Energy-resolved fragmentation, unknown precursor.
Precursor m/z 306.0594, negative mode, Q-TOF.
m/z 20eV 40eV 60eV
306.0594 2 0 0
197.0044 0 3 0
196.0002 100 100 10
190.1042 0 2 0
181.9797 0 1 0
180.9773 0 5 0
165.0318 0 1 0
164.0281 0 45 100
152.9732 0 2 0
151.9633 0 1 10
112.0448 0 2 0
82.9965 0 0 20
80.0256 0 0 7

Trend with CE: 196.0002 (C7H6N3S2-) dominant early, 164.0281 (C7H6N3S-) dominant late.
Adduct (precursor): [M-H]-. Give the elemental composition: C11H13N7S2. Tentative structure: Cn1c(SCCCc2nnn[nH]2)nnc1-c1cccs1. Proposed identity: 5-(3-{[4-methyl-5-(thiophen-2-yl)-4H-1,2,4-triazol-3-yl]sulfanyl}propyl)-1H-1,2,3,4-tetrazole.
